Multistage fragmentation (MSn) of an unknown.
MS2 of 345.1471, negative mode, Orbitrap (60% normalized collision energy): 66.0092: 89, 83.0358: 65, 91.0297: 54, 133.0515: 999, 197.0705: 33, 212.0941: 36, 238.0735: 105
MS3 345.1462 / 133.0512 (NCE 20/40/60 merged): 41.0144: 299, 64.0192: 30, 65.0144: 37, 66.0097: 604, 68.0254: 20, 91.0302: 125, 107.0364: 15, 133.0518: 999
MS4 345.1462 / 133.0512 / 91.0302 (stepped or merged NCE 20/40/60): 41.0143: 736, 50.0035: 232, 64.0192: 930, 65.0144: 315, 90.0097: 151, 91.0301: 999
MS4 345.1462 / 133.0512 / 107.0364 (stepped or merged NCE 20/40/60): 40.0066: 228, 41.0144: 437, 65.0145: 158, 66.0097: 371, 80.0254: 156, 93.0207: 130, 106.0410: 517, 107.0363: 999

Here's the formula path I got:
C19H17N6O-, minus C13H12N2O gives C6H5N4-, minus CH2N2 gives C5H3N2-
C19H17N6O-, minus C13H12N2O gives C6H5N4-, minus C2H2 gives C4H3N4-
Adduct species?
[M-H]-
Formula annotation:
C19H18N6O
Best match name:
5-methyl-N-(2-methylphenyl)-7-(pyridin-3-yl)-4,7-dihydro[1,2,4]triazolo[1,5-a]pyrimidine-6-carboxamide
Enter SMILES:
CC1=C(C(=O)Nc2ccccc2C)C(c2cccnc2)n2ncnc2N1
